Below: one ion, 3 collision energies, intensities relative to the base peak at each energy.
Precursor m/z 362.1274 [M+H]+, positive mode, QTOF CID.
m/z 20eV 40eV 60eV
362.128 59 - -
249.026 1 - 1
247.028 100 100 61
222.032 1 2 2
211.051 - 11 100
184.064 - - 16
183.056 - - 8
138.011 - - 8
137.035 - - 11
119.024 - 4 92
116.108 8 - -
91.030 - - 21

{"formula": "C18H20ClN3O3", "smiles": "CC1CN(C(=O)Nc2ccnc(Oc3ccccc3Cl)c2)CC(C)O1"}
